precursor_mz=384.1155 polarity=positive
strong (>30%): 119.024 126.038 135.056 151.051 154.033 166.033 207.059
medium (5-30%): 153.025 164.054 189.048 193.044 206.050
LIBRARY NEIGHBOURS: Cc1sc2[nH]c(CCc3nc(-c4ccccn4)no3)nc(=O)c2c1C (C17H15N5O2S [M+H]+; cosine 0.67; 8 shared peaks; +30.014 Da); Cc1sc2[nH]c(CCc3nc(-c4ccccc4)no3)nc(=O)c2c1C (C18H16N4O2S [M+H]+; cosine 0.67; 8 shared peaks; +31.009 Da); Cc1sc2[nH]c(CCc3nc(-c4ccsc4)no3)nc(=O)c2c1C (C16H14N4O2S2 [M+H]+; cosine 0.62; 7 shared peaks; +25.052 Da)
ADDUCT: [M+H]+
CANDIDATE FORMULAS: C18H17N5O3S (+7.9 ppm), C16H19F2N5S2 (+8.4 ppm), C17H19ClFN3O4 (+8.9 ppm); 137 CHNOPSFCl formulas within 10 ppm
FORMULA: C18H17N5O3S
SMILES: c1cnc(OC)cc1-c1noc(CCc2nc(=O)c3c(C)c(C)sc3[nH]2)n1
INSTRUMENT: Bruker timsTOF Pro 2
COLLISION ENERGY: 60 eV
CCS: 188.4
